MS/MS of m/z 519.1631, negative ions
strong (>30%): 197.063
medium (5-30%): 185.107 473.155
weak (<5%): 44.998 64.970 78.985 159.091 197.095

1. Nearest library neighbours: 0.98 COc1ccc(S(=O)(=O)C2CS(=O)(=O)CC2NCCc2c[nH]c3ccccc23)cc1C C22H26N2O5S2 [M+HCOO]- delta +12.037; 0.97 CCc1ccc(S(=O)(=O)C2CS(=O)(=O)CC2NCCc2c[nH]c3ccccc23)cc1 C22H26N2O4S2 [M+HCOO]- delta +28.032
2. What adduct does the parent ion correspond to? [M+HCOO]-
3. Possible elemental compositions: C24H30N2O4S2 (+0.4 ppm), C27H27ClN4S (+0.8 ppm), C23H32ClFO5S (+1.3 ppm), C29H28Cl2N2 (+4.1 ppm), C16H29ClF2N6O4S (+4.5 ppm); 159 CHNOPSFCl formulas within 5 ppm
4. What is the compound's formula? C24H30N2O4S2
5. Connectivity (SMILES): CC(C)(C)c1ccc(S(=O)(=O)C2CS(=O)(=O)CC2NCCc2c[nH]c3ccccc23)cc1
6. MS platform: Orbitrap ID-X
7. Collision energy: 20% (normalized)
